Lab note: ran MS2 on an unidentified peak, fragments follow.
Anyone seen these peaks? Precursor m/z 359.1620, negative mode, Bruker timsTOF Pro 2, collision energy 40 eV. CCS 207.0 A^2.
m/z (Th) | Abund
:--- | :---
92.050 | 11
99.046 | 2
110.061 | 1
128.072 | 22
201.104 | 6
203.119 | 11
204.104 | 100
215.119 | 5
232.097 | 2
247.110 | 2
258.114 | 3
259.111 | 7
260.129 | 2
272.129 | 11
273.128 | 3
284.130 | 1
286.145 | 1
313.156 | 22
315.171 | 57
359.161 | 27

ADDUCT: [M-H]-
FORMULA: C19H24N2O5
SMILES: O=C(O)C1CCN(C(=O)c2ccc(NC(=O)C3CCCOC3)cc2)CC1
